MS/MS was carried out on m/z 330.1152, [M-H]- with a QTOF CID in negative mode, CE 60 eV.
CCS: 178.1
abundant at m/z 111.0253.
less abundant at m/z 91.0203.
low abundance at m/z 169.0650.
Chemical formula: C18H18FNO4. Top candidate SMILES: O=C(O)C1c2ccccc2OCCN1CCOc1ccccc1F. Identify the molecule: 4-[2-(2-fluorophenoxy)ethyl]-2,3,4,5-tetrahydro-1,4-benzoxazepine-5-carboxylic acid.
